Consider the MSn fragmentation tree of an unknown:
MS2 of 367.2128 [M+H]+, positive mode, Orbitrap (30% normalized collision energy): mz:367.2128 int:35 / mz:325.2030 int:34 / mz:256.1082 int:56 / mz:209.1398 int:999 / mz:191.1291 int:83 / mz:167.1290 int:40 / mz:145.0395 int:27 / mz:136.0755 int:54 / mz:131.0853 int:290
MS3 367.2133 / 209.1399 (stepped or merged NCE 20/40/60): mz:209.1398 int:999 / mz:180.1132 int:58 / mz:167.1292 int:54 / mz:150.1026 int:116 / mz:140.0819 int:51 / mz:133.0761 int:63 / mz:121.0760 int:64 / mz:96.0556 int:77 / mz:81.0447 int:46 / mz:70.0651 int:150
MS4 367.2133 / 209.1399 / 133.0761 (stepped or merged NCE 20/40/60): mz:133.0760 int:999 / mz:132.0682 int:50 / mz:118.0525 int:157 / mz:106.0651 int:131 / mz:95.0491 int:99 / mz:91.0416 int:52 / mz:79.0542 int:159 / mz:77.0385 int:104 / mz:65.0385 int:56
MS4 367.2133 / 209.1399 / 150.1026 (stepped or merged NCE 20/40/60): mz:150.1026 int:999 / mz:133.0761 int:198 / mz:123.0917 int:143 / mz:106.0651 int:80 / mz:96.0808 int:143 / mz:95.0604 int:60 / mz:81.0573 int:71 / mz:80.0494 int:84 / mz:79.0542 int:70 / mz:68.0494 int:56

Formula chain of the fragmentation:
C21H27N4O2+, minus C11H10O gives C10H17N4O+, minus C2H8N2O gives C8H9N2+
C21H27N4O2+, minus C11H10O gives C10H17N4O+, minus C2H5NO gives C8H12N3+
Formula	C21H26N4O2
Smiles	CC(=O)Nc1cn[nH]c1C1CCCN(C(=O)C2CCCc3ccccc32)C1
